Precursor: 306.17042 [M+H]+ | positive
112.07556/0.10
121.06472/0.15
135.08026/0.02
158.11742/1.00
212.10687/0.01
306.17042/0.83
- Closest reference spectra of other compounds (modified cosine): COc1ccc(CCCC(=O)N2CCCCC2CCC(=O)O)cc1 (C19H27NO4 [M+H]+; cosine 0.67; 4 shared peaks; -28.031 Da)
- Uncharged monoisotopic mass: 305.1627
- Deduce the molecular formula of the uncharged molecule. C17H23NO4
- Assign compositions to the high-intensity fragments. 158.11742 C8H16NO2+, 121.06472 C8H9O+, 112.07556 C6H10NO+
- Anything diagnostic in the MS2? 121.06472 = methoxybenzyl
- DBE: 7
- SMILES: CCOC(=O)C1CCN(C(=O)Cc2ccc(OC)cc2)CC1
- Known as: ethyl 1-[(4-methoxyphenyl)acetyl]-4-piperidinecarboxylate
- MS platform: Orbitrap ID-X
- Collision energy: NCE 20%
